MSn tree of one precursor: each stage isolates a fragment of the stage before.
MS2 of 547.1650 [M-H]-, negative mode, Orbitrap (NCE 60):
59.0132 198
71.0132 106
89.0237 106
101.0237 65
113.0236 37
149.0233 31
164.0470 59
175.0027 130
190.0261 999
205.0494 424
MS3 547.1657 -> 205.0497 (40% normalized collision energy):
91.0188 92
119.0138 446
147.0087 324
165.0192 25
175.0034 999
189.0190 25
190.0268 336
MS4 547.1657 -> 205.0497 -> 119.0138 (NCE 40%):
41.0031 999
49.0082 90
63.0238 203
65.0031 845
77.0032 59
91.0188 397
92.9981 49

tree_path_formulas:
C23H31O15- -(C12H22O11)-> C11H9O4- -(C4H6O2)-> C7H3O2-
Question: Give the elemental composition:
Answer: C23H32O15
Question: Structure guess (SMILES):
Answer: COc1cc(C=CC(=O)OC2C(O)C(CO)OC2(CO)OC2OC(CO)C(O)C(O)C2O)cc(OC)c1O
Question: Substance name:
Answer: Sibiricose A6
